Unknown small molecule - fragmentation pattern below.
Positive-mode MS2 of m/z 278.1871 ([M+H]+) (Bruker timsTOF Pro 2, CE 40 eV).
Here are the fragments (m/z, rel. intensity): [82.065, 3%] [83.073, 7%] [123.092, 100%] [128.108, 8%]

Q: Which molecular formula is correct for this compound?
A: C15H23N3O2
Q: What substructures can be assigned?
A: amide; morpholine; pyrazole
Q: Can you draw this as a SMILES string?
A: Cc1n[nH]c(C)c1C(C)C(=O)N1CCOC2CCCC21
